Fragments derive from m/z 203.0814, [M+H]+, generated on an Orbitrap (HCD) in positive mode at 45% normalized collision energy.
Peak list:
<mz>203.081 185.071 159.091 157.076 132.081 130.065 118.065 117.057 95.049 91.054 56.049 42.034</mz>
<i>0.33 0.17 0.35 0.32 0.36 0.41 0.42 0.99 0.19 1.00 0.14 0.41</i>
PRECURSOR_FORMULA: C11H11N2O2+
Anyone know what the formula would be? C11H10N2O2
Compound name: 3-(1-methyl-1H-pyrazol-4-yl)benzoic acid
Canonical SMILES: OC(=O)c1cccc(-c2cnn(C)c2)c1
